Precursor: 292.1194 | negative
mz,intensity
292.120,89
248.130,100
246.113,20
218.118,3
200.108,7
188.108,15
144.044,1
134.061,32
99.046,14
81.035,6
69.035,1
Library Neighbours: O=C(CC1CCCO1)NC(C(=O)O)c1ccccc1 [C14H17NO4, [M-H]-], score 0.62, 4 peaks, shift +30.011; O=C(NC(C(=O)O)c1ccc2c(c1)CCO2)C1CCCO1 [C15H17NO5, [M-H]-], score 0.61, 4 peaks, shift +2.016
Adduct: [M-H]-
Candidate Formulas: C11H15F4N5 (+1.1 ppm), C15H19NO5 (+1.2 ppm), C8H16F5N5O (-2.8 ppm); 22 CHNOPSFCl formulas within 10 ppm
Formula: C15H19NO5
Fragments: 248.130 C14H18NO3-, 246.113 C14H16NO3-, 134.061 C8H8NO-
Rdbe: 7
Smiles: Cc1c(C(=O)O)cccc1C(=O)NCC1(CO)CCOC1
Instrument: Bruker timsTOF Pro 2
Collision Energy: 20/40/60 eV combined
Ccs: 175.4
